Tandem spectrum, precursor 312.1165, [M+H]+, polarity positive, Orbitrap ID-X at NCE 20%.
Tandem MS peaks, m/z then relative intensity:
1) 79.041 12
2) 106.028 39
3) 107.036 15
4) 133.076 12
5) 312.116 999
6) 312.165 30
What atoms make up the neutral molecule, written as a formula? C17H17N3OS. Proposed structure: CCC1CCc2c(sc(NC(=O)c3ccncc3)c2C#N)C1.
